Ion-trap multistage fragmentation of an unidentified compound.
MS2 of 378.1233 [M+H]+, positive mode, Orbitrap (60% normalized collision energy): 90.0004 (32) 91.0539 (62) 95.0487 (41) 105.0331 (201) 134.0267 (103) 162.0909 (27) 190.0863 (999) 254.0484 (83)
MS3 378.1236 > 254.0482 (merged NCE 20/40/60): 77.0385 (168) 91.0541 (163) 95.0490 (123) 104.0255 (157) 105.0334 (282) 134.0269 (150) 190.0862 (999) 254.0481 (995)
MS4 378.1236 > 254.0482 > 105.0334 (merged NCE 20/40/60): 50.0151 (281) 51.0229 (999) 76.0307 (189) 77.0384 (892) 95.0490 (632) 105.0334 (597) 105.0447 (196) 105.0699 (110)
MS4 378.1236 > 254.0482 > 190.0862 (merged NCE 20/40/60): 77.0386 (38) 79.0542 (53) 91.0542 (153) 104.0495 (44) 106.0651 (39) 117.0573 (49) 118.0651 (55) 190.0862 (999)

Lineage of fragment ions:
C16H20N5O4S+ -(C5H8N4)-> C11H12NO4S+ -(C4H7NO3S)-> C7H5O+
Elemental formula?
C16H19N5O4S
Predicted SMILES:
O=C(c1ccc(S(=O)(=O)N2CCOCC2)cc1)N1CC(n2nccn2)C1
